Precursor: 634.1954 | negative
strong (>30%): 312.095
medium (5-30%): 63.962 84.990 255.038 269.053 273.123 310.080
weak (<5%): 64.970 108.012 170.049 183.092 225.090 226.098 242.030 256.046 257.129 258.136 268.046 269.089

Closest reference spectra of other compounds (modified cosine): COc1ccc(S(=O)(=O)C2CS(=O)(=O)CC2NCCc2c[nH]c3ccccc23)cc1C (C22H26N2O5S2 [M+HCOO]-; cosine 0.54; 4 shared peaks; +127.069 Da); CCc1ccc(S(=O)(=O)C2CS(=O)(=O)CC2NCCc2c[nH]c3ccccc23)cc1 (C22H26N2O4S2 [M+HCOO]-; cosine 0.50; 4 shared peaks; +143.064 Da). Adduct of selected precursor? [M-H]-. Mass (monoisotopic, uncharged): 635.2025. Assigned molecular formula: C29H32F3N5O6S. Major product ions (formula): 84.990 CF3O-, 63.962 O2S-. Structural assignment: Cc1cc(N2C(=O)NC(=O)C2(C)C)cc(C)c1CCS(=O)(=O)N1CCC2(CC1)N=C(c1ccc(OC(F)(F)F)cc1)NC2=O. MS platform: Orbitrap ID-X. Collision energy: 60% (normalized).
